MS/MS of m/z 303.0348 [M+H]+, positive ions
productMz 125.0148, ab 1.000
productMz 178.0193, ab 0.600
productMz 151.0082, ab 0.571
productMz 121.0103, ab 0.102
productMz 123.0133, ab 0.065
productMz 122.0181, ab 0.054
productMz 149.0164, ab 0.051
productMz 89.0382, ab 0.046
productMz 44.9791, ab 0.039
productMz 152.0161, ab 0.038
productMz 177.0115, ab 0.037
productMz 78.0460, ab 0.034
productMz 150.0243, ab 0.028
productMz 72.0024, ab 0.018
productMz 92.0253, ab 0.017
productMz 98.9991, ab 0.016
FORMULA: C15H11ClN2OS
RDBE: 11
SMILES: Clc1cccc(CSc2ccc(-c3ccco3)nn2)c1
INSTRUMENT: Orbitrap ID-X
COLLISION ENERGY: NCE 60
